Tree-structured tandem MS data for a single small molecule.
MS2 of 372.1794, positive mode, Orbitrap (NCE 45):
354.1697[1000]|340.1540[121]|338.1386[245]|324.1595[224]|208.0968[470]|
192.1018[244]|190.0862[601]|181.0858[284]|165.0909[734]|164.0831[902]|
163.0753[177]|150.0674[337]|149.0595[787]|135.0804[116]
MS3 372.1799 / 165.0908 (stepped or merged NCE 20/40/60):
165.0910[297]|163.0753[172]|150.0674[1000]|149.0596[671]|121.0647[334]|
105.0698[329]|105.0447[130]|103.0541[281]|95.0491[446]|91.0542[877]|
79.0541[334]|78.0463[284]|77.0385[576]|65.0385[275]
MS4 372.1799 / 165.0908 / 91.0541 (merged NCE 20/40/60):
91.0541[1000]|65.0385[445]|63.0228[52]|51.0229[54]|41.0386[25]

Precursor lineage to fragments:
C21H26NO5+, minus C11H13NO3 gives C10H13O2+, minus C3H6O2 gives C7H7+
{"adduct": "[M+H]+", "formula": "C21H25NO5", "smiles": "COc1cc2c(cc1OC)C1Cc3ccc(OC)c(OC)c3C[N+]1([O-])CC2", "name": "Corynoxidine", "reported_from": "Stephania rotunda, Stephania glabra, Berberis nummularia and 3 more"}
